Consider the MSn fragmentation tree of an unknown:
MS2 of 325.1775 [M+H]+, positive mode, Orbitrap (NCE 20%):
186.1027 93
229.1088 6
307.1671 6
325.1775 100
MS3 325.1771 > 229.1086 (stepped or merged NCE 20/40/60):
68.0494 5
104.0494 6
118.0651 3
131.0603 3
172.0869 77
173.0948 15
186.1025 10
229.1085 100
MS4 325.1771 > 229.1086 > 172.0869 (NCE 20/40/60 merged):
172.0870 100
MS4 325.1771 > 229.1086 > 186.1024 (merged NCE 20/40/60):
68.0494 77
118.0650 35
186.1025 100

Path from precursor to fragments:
C17H21N6O+ -(C5H8N2)-> C12H13N4O+ -(C2H3NO)-> C10H10N3+
C17H21N6O+ -(C5H8N2)-> C12H13N4O+ -(CHNO)-> C11H12N3+
1. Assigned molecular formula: C17H20N6O
2. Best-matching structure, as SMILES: Cc1cc(C(=O)NCCc2nnc(-c3ccccc3)n2C)n(C)n1
